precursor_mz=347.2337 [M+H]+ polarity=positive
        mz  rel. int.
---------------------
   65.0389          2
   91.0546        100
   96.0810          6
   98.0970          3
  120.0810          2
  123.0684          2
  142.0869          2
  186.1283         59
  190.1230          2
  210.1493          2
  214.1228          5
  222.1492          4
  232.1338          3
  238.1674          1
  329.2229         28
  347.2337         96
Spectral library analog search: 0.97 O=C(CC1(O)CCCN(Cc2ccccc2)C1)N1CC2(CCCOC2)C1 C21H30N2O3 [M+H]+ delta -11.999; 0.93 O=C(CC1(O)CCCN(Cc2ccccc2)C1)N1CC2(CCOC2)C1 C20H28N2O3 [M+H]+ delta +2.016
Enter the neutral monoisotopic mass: 346.2256
Provide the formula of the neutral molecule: C20H30N2O3
Note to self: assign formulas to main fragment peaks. 329.2229 C20H29N2O2+, 214.1228 C14H16NO+, 186.1283 C13H16N+, 96.0810 C6H10N+, 91.0546 C7H7+
Identify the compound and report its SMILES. CC1CC(O)CN(C(=O)CC2(O)CCCN(Cc3ccccc3)C2)C1
Identify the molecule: rac-2-(1-benzyl-3-hydroxypiperidin-3-yl)-1-[(3R,5S)-3-hydroxy-5-methylpiperidin-1-yl]ethan-1-one
Instrument: Bruker timsTOF Pro 2
Which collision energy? 20/40/60 eV combined
Collision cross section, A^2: 184.6
